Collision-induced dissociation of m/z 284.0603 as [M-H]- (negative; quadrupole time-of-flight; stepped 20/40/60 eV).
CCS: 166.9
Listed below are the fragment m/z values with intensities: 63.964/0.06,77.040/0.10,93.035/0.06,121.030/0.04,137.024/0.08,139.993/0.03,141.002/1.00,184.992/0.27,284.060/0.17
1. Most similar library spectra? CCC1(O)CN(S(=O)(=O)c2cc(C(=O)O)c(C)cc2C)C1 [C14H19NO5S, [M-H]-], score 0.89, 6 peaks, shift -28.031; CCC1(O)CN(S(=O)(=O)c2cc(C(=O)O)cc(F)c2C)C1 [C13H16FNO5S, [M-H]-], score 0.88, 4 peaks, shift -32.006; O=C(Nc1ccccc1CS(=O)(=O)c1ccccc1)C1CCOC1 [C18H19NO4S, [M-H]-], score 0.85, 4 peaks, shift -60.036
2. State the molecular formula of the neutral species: C12H15NO5S
3. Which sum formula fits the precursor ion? C12H14NO5S-
4. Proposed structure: C(=O)(O)c1ccc(S(=O)(=O)N2CC(O)(CC)C2)cc1
5. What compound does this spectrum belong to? 4-[(3-ethyl-3-hydroxyazetidin-1-yl)sulfonyl]benzoic acid
